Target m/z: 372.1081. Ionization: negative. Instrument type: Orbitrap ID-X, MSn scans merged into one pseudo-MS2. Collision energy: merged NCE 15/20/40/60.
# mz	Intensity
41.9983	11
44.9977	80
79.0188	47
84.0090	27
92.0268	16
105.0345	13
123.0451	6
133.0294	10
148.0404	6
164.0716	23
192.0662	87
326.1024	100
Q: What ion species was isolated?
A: [M+HCOO]-
Q: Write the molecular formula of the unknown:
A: C18H17NO5
Q: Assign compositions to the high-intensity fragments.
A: 326.1024 C18H16NO5-, 192.0662 C10H10NO3-, 79.0188 C5H3O-
Q: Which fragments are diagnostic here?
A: 41.9983 = cyanate
Q: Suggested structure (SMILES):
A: c1ccc(-c2ccc(C(O)CNC(=O)c3cccc(OC)c3)o2)o1
